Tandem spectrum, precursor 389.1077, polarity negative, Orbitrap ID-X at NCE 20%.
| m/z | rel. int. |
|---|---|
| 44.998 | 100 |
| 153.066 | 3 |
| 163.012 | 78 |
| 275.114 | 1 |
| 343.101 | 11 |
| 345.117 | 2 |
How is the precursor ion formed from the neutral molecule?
[M+HCOO]-
Formula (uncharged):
C14H15F3N4O3
Elemental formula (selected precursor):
C15H16F3N4O5-
Major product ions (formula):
343.101 C14H14F3N4O3-
Structure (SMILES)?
Cc1noc(C)c1CC(=O)NCCn1nc(C(F)(F)F)ccc1=O
